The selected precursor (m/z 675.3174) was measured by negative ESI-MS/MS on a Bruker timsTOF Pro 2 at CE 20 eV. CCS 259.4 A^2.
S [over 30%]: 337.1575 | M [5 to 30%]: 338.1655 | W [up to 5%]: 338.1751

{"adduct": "[2M-H]-", "neutral_mass": "338.1630", "formula": "C20H22N2O3"}
